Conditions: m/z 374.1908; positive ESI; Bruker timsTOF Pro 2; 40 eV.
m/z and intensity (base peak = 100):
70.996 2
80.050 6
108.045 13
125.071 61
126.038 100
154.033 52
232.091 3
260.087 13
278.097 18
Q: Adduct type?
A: [M+H]+
Q: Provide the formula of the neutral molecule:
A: C20H27N3O2S
Q: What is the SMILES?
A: CCc1nc(CC(=O)NCc2ccnc(OC3CCC(C)CC3)c2)cs1
